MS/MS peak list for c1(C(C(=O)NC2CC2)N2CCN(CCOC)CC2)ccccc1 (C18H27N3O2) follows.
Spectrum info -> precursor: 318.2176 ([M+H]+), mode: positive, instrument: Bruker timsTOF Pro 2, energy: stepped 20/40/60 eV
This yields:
84.069 3 C4H8N2+
91.055 13 C7H7+
97.077 10 C5H9N2+
99.093 17 C5H11N2+
103.055 7 C8H7+
114.092 3 C6H12NO+
128.063 6 C10H8+
129.071 8 C10H9+
142.111 15 C7H14N2O+
145.134 3 C7H17N2O+
146.097 14 C10H12N+
233.166 54 C14H21N2O+
318.218 100 C18H28N3O2+
Ion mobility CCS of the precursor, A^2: 178.2
